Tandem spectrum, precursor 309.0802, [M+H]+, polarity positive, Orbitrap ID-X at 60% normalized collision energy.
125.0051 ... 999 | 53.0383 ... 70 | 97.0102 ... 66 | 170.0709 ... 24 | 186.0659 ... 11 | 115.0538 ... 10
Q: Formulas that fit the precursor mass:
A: C7H16Cl2F2N6O (-0.5 ppm), C16H12N4OS (-0.8 ppm), C10H11F3N4O4 (-1.0 ppm), C8H16N6O3S2 (+1.3 ppm); 33 CHNOPSFCl formulas within 5 ppm
Q: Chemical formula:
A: C16H12N4OS
Q: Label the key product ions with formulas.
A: 97.0102 C5H5S+
Q: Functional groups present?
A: benzene ring, thiophene, pyrazole
Q: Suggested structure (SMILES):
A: c1cc(-c2cccc(-c3noc(-c4ccc(C)s4)n3)c2)[nH]n1
Q: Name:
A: 5-(5-METHYLTHIOPHEN-2-YL)-3-[3-(1H-PYRAZOL-5-YL)PHENYL]-1,2,4-OXADIAZOLE
